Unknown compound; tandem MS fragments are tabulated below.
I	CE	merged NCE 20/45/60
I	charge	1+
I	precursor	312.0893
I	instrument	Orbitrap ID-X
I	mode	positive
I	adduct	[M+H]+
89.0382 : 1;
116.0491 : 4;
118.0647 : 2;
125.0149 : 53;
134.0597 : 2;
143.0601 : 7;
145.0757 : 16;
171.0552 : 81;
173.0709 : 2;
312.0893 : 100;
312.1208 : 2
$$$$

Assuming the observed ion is [M+H]+, M is 312.0893 - 1.0073 = 311.0820 Da.
Formula: C17H14ClN3O, -1.7 ppm, RDBE 12 (one of 24 candidates at 5 ppm).
Identify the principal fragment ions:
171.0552 C10H7N2O+, loss of C7H8ClN
145.0757 C9H9N2+, loss of C8H6ClNO
143.0601 C9H7N2+, loss of C8H8ClNO
125.0149 C7H6Cl+, loss of C10H9N3O; chlorobenzyl
116.0491 C8H6N+, loss of C9H9ClN2O
Identified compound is N-[(3-CHLOROPHENYL)METHYL]-1-(PYRIDIN-3-YL)-1H-PYRROLE-2-CARBOXAMIDE; C17H14ClN3O; O=C(NCc1cccc(Cl)c1)c1cccn1-c1cccnc1
